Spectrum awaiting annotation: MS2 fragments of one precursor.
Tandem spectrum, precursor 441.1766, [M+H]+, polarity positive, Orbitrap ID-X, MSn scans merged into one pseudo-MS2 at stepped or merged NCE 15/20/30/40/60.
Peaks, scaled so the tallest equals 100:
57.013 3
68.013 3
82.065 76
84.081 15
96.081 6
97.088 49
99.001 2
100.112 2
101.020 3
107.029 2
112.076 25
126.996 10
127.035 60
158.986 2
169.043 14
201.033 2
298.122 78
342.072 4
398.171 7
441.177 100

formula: C20H26F2N4O3S
smiles: CCCn1cc(C(=O)NCc2ccc(F)cc2F)c(S(=O)(=O)N2CCC(C)CC2)n1
name: N-[(2,4-DIFLUOROPHENYL)METHYL]-3-[(4-METHYLPIPERIDIN-1-YL)SULFONYL]-1-PROPYL-1H-PYRAZOLE-4-CARBOXAMIDE
